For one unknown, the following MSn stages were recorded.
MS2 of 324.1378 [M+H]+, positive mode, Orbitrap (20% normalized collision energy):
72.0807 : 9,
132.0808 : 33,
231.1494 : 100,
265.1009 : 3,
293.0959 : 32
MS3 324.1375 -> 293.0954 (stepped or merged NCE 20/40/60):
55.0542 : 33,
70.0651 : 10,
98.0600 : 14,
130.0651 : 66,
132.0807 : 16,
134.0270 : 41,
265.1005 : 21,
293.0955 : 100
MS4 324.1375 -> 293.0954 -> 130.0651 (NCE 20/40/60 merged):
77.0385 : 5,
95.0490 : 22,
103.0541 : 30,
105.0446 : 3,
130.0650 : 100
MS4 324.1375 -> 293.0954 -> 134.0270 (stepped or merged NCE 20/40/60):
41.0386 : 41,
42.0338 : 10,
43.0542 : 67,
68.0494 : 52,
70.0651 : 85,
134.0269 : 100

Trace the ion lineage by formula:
C15H22N3O3S+ -(CH5N)-> C14H17N2O3S+ -(C5H9NO3S)-> C9H8N+
C15H22N3O3S+ -(CH5N)-> C14H17N2O3S+ -(C10H9NO)-> C4H8NO2S+
- Formula: C15H21N3O3S
- Give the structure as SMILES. CNS(=O)(=O)N1Cc2ccccc2CC1C(=O)N1CCCC1
- Identify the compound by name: N-methyl-3-(pyrrolidine-1-carbonyl)-1,2,3,4-tetrahydroisoquinoline-2-sulfonamide
